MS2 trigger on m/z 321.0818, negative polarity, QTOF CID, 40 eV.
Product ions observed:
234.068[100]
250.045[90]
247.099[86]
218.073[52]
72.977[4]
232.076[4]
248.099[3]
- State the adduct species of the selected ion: [M-H]-
- Calculate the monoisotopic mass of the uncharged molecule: 322.0888
- Precursor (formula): C17H13N4OS-
- Product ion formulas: 250.045 C14H8N3S-; 218.073 C14H8N3-; 72.977 C2HOS-
- Calculated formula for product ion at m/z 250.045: C14H8N3S-
- Loss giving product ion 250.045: C3H5NO
- Which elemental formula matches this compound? C17H14N4OS
- Calc. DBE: 13
- Functional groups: amide; thioether; benzene ring; imidazole; pyrimidine
- Please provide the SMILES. CNC(=O)CSc1nc2ccccc2c2nc3ccccc3n12
